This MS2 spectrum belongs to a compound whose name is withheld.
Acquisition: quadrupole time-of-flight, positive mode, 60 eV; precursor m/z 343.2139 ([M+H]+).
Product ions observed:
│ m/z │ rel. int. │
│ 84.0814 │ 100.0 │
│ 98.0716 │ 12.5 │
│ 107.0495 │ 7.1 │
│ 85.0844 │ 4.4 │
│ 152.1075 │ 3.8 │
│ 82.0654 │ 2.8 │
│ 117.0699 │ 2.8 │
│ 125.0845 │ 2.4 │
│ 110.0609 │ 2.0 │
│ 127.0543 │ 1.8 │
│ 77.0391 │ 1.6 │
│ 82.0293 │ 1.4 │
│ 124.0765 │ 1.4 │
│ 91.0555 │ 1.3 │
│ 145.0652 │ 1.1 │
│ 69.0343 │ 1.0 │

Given [M+H]+, one obtains M = 343.2139 - 1.0073 = 342.2066 Da.
Mass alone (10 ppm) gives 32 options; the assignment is C19H26N4O2, error +3.1 ppm, RDBE 9.
So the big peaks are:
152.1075 C9H14NO+, loss of C10H13N3O
107.0495 C7H7O+, loss of C12H20N4O
98.0716 C4H8N3+, loss of C15H19NO2
84.0814 C5H10N+, loss of C14H17N3O2; tetrahydropyridinium (piperidine type)
Structure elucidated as Cc1nc(C)n(C2CCCN(C(=O)CCCOc3ccccc3)C2)n1; its formula is C19H26N4O2.
